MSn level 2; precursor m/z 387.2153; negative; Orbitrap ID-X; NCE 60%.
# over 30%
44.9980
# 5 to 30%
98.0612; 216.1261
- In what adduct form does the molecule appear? [M+HCOO]-
- State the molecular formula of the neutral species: C18H26N6O
- What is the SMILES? c1(C)nnc2nc(N3CCN(C(=O)C4CCC4)CC3)cc(CCC)n12
- Structure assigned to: 1-CYCLOBUTANECARBONYL-4-{3-METHYL-5-PROPYL-[1,2,4]TRIAZOLO[4,3-A]PYRIMIDIN-7-YL}PIPERAZINE
